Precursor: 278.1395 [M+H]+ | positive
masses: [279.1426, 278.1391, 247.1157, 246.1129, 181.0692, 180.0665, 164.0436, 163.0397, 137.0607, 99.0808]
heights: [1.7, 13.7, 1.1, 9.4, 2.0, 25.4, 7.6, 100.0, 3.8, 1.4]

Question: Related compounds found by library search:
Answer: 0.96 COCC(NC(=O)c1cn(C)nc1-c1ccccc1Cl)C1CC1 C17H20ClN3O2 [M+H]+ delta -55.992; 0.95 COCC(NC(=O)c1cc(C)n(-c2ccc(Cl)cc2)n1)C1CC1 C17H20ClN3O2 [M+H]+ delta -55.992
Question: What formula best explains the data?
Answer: C15H19NO4
Question: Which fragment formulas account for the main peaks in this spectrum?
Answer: 246.1129 C14H16NO3+; 180.0665 C9H10NO3+; 163.0397 C9H7O3+; 137.0607 C8H9O2+
Question: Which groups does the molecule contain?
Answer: amide; methoxy; benzene ring
Question: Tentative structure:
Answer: COCC(NC(=O)c1ccc2c(c1)OCCO2)C1CC1
Question: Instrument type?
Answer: Bruker timsTOF Pro 2
Question: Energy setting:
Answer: 20 eV
Question: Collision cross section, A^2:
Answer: 164.3
